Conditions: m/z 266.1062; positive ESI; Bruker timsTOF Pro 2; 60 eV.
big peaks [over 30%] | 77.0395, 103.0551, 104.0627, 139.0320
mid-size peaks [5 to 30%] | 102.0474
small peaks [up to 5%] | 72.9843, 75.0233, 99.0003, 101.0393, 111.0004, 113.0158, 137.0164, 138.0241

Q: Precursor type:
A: [M+H]+
Q: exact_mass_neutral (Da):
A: 265.0982
Q: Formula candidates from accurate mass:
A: C10H17ClFN3O2 (-1.5 ppm), C13H16ClN3O (+2.8 ppm), C11H15N5OS (-3.0 ppm); 20 CHNOPSFCl formulas within 10 ppm
Q: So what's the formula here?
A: C13H16ClN3O
Q: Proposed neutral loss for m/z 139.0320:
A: C5H9N3O
Q: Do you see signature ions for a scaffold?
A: 77.0395 = phenyl
Q: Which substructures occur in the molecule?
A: benzene ring, aryl chloride
Q: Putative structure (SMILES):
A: C(Nc1nnc(C(C)C)o1)c1cc(Cl)ccc1C
Q: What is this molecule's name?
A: N-[(5-chloro-2-methylphenyl)methyl]-5-(propan-2-yl)-1,3,4-oxadiazol-2-amine
